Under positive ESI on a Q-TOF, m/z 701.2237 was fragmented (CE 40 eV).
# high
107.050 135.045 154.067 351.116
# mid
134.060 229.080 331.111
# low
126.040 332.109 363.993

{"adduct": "[2M+H]+", "formula": "C17H16F2N2O4", "diagnostic_ions": "107.050 = hydroxybenzyl", "smiles": "O=C(NCc1ccc2c(c1)OCO2)NCc1ccccc1OC(F)F"}
